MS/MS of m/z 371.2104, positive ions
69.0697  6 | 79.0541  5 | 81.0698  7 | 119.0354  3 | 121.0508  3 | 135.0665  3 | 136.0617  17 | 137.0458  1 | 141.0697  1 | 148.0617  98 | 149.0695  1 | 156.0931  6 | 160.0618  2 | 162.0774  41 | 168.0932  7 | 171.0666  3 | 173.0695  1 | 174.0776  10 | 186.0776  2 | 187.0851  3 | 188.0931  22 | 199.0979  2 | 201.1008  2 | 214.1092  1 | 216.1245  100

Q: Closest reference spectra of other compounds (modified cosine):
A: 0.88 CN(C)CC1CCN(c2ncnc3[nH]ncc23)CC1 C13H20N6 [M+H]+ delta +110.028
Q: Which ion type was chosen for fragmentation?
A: [M+H]+
Q: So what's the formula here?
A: C18H23FN8
Q: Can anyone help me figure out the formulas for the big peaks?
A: 216.1245 C11H14N5+, 162.0774 C7H8N5+, 148.0617 C6H6N5+
Q: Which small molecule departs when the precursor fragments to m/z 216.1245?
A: C7H10FN3
Q: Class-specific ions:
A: 136.0617 = protonated adenine
Q: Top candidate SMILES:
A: CCc1ncnc(N(C)CC2CCN(c3ncnc4nc[nH]c34)CC2)c1F
Q: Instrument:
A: Orbitrap ID-X
Q: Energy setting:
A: NCE 60%
